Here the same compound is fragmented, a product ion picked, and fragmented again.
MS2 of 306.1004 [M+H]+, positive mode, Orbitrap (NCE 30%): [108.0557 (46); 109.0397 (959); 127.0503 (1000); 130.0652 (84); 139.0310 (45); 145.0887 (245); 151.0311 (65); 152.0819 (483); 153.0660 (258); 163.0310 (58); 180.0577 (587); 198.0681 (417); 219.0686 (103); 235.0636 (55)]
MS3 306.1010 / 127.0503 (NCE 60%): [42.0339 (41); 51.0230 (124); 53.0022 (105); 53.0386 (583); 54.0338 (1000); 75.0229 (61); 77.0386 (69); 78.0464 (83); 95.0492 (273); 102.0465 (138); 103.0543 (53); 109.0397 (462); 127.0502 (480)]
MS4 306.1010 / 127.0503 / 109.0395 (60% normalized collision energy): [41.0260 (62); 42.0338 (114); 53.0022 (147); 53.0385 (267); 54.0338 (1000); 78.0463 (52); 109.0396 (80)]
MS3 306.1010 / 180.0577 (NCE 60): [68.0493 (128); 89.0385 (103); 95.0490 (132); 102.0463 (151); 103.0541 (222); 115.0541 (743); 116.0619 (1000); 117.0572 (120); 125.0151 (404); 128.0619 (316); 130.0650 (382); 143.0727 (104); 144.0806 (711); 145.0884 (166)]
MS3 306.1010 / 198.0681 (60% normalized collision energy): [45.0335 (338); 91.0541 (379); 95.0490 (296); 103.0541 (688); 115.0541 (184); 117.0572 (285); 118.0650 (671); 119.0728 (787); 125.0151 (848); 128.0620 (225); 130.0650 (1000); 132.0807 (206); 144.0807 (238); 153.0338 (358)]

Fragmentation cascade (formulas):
C15H17ClN3O2+, minus C5H6N2O2 gives C10H11ClN+
C15H17ClN3O2+, minus C5H4N2O gives C10H13ClNO+
1. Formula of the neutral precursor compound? C15H16ClN3O2
2. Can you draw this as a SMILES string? Cc1cc(C(=O)N2CCOC(c3ccc(Cl)cc3)C2)n[nH]1
